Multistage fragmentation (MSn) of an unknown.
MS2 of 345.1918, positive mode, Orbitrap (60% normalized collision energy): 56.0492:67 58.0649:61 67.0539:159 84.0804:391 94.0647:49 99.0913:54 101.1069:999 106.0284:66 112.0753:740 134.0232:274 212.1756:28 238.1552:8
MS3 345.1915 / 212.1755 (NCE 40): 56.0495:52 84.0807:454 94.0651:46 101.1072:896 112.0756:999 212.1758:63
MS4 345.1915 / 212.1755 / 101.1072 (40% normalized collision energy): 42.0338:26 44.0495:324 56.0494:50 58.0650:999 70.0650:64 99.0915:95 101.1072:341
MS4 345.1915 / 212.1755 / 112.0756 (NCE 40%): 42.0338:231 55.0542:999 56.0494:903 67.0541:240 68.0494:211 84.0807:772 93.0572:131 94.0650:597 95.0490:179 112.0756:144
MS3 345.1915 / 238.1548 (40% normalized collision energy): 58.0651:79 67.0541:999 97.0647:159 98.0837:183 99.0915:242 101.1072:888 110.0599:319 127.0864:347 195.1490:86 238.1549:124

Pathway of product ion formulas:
C18H25N4O3+, minus C7H3NO2 gives C11H22N3O+, minus C6H9NO gives C5H13N2+
C18H25N4O3+, minus C7H3NO2 gives C11H22N3O+, minus C5H12N2 gives C6H10NO+
C18H25N4O3+, minus C6H5NO gives C12H20N3O2+
Question: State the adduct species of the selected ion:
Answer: [M+H]+
Question: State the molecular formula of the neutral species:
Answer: C18H24N4O3
Question: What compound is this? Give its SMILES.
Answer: CN1CCN(C(=O)C2CCN(C(=O)c3cc4occc4[nH]3)CC2)CC1
